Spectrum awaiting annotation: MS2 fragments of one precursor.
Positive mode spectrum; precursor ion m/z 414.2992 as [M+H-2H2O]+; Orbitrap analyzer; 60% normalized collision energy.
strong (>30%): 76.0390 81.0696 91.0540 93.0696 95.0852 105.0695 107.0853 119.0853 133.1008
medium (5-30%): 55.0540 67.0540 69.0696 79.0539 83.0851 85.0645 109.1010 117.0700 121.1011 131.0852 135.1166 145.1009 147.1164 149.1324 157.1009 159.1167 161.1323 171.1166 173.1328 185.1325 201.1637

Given [M+H-2H2O]+, one obtains M = 414.2992 + 35.0139 = 449.3131 Da.
5 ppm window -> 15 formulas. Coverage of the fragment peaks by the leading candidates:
C20H44N5O4P -0.1 ppm, 97%
C19H40FN7O4 +1.1 ppm, 97%
C26H43NO5 -2.4 ppm, 100%
Preferred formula C26H43NO5 -- -2.4 ppm, RDBE 6, strongest fragment support.
Breaking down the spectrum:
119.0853 C9H11+, loss of C17H29NO3
107.0853 C8H11+, loss of C18H29NO3
105.0695 C8H9+, loss of C18H31NO3
95.0852 C7H11+, loss of C19H29NO3
93.0696 C7H9+, loss of C19H31NO3
81.0696 C6H9+, loss of C20H31NO3
76.0390 C2H6NO2+, loss of C24H34O
With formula C26H43NO5, the structure that explains the spectrum is C(CC(C)C1CCC2C3C(O)CC4CC(O)CCC4(C)C3CCC12C)C(=O)NCC(=O)O.
